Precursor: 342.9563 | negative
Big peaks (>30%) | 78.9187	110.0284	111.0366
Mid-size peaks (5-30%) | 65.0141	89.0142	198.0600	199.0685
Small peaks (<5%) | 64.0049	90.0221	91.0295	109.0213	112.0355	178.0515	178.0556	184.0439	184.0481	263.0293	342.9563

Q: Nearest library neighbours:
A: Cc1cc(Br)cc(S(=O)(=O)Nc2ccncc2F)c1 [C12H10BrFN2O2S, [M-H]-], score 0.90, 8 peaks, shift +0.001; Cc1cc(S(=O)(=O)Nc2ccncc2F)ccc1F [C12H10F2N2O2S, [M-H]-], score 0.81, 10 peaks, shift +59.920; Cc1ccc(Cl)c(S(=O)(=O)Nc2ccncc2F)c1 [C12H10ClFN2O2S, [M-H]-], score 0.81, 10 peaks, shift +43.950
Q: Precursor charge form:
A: [M-H]-
Q: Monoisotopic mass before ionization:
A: 343.9630
Q: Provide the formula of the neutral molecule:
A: C12H10BrFN2O2S
Q: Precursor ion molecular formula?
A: C12H9BrFN2O2S-
Q: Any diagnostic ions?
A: 78.9187 = bromide
Q: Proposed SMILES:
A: Cc1ccc(Br)c(S(=O)(=O)Nc2ccncc2F)c1
Q: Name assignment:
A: 2-bromo-N-(3-fluoropyridin-4-yl)-5-methylbenzene-1-sulfonamide
Q: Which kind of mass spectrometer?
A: Bruker timsTOF Pro 2
Q: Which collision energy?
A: 60 eV
Q: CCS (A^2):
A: 161.2
